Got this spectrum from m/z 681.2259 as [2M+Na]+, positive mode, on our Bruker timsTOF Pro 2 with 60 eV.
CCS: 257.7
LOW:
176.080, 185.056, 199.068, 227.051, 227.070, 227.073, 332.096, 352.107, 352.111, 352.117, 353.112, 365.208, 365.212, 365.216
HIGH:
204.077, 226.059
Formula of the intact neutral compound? C17H16FN3O3. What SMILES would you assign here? Cc1ccc(F)c(OCC(=O)N2CC(=O)Nc3c(C)ccnc32)c1.
